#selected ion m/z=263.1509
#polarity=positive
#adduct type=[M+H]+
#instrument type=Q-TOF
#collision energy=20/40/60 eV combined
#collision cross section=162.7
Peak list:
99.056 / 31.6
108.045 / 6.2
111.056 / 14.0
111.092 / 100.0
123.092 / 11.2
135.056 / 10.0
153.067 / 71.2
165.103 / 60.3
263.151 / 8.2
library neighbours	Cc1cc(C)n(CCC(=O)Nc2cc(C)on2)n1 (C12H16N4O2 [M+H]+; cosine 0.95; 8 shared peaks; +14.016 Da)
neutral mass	262.1430
candidate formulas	C13H18N4O2 (+2.5 ppm), C13H26OS2 (+4.3 ppm), C12H23ClN2O2 (-4.5 ppm); 8 CHNOPSFCl formulas within 10 ppm
formula	C13H18N4O2
smiles	Cc1cc(NC(=O)CCn2nc(C)c(C)c2C)no1
